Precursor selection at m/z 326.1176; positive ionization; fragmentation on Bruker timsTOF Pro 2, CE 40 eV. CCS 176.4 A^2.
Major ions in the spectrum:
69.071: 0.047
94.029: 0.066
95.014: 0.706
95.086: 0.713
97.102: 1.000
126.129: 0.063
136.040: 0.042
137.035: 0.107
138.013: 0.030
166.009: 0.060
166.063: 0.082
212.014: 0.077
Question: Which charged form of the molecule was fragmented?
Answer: [M+H]+
Question: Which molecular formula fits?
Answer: C14H19N3O4S
Question: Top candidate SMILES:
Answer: O=S(=O)(CC1CCCCC1)NCc1noc(-c2ccco2)n1
